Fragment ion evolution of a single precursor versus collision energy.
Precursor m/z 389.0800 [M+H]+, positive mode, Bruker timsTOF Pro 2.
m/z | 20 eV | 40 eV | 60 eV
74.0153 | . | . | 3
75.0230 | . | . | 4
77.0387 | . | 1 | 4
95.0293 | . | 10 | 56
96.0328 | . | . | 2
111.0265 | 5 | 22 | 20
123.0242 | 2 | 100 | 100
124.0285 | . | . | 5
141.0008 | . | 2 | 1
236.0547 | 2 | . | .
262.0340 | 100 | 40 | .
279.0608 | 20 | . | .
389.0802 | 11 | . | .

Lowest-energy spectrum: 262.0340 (C13H9FNO2S+) on top. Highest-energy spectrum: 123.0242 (C7H4FO+) on top.
FRAGMENTS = 279.0608 C13H12FN2O2S+, 262.0340 C13H9FNO2S+, 123.0242 C7H4FO+, 111.0265 C6H7S+, 95.0293 C6H4F+
FORMULA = C19H17FN2O2S2
SMILES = Cc1cc(NC(=O)c2cccc(F)c2)sc1C(=O)NCCc1cccs1
